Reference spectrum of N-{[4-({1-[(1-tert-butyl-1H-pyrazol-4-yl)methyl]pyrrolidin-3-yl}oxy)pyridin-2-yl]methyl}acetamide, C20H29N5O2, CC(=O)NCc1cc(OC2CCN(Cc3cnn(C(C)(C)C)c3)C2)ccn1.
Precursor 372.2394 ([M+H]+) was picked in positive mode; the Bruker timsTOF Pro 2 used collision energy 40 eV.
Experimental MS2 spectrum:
# ProductMz | Abundance
81.045 | 100
121.077 | 3
137.108 | 21
150.103 | 7
206.166 | 4
CCS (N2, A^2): 189.3
